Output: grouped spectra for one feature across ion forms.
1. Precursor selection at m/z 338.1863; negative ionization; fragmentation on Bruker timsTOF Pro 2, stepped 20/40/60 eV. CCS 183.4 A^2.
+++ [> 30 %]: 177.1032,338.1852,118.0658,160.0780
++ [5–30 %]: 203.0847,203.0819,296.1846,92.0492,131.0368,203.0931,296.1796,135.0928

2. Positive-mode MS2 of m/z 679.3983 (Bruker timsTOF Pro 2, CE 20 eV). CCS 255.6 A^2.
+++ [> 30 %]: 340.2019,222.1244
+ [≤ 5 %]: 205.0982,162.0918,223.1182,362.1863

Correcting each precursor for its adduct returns 339.1936 from 338.1863 as [M-H]-; 339.1955 from 679.3983 as [2M+H]+.
{"formula": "C20H25N3O2", "fragments": "from the [M-H]- precursor, 203.0819 C11H11N2O2-; 177.1032 C10H13N2O-; 160.0780 C10H10NO-; 118.0658 C8H8N-; 92.0492 C6H6N-", "name": "N-{3-[1-({[1-(2-methylphenyl)ethyl]carbamoyl}amino)ethyl]phenyl}acetamide", "smiles": "CC(=O)Nc1cccc(C(C)NC(=O)NC(C)c2ccccc2C)c1"}
